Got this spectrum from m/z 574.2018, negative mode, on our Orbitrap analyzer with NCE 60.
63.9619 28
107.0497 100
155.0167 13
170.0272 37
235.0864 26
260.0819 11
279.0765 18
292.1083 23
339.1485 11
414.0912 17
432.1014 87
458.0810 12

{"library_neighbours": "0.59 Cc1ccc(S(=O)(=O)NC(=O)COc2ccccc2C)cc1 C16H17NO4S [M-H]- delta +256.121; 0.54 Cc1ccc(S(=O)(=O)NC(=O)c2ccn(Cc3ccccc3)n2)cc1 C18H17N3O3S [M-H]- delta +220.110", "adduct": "[M-H]-", "neutral_mass": "575.2090", "formula": "C31H33N3O6S", "precursor_ion": "C31H32N3O6S-", "smiles": "c1c(C(=O)NS(=O)(=O)c2ccccc2C)ccc(Cc2cn(C)c3ccc(NC(=O)OC4CCCC4)cc23)c1OC", "name": "zafirlukast"}
